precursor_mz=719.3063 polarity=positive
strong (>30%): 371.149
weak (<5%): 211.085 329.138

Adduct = [2M+Na]+
Formula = C20H20N4O2
Precursor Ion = C40H40N8NaO4+
Smiles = C(Nc1cccc2c1N(C(C)=O)CC2)c1nc(-c2cccc(C)c2)no1
Instrument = Bruker timsTOF Pro 2
Collision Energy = 40 eV
Ccs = 246.7
